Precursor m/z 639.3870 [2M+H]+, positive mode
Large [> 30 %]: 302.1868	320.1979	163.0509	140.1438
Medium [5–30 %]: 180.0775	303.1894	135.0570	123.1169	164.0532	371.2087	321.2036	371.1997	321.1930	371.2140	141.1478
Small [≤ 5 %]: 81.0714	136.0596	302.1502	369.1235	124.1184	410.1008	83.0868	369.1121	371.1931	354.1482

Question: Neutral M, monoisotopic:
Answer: 319.1896
Question: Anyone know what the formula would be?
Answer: C17H25N3O3
Question: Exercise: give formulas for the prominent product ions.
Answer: 320.1979 C17H26N3O3+; 302.1868 C17H24N3O2+; 163.0509 C8H7N2O2+
Question: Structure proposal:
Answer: CC(O)(CNC(=O)CNC(=O)c1cccnc1)C1CCCCC1
Question: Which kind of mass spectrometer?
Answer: Bruker timsTOF Pro 2
Question: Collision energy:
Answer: stepped 20/40/60 eV
Question: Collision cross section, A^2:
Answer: 256.4
